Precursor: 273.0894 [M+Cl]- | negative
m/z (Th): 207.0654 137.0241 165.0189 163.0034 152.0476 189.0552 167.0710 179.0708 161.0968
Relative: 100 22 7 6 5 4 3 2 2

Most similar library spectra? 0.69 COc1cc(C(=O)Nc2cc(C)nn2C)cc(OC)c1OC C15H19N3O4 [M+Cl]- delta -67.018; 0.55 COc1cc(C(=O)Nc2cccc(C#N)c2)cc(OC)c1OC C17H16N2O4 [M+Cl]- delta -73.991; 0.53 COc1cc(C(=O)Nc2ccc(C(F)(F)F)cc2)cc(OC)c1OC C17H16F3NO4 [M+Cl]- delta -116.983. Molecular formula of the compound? C13H18O4. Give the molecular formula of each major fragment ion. 207.0654 C11H11O4-, 189.0552 C11H9O3-, 165.0189 C8H5O4-, 152.0476 C8H8O3-, 137.0241 C7H5O3-. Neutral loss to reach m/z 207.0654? C2H7Cl. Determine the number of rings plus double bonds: 5. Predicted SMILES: CCCC(=O)c1c(OC)cc(O)c(CC)c1O. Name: Deoxyphomalone. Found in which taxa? Leptosphaeria etheridgei. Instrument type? Orbitrap ID-X. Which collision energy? NCE 60.
